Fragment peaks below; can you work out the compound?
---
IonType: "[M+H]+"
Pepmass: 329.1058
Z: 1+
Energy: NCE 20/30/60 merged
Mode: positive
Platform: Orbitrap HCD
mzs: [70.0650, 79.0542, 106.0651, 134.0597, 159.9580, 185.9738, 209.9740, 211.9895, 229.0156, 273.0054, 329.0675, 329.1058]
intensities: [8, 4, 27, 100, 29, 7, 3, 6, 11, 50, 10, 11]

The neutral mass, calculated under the [M+H]+ assumption, is 329.1058 - 1.0073 = 328.0985 Da.
Filtering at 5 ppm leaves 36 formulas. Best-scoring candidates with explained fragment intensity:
C11H16F4N4OS +1.3 ppm, 68%
C18H17ClN2O2 +2.0 ppm, 66%
C17H17N2O3P +2.6 ppm, 66%
C16H13FN4O3 +4.1 ppm, 61%
C18H17ClN2O2 and C11H16F4N4OS explain the fragments about equally well. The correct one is C18H17ClN2O2 (+2.0 ppm, RDBE 11).
Peak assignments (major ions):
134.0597 C8H8NO+, loss of C10H10ClNO
106.0651 C7H8N+, loss of C11H10ClNO2
70.0650 C4H8N+, loss of C14H10ClNO2
Each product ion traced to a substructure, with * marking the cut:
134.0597 *C(=O)c1ccc(N)cc1C
106.0651 *c1ccc(N)cc1C
It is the C18H17ClN2O2 compound drawn as Cc1cc(N)ccc1C(=O)N1CCCC(=O)c2cc(Cl)ccc21.
Caveat: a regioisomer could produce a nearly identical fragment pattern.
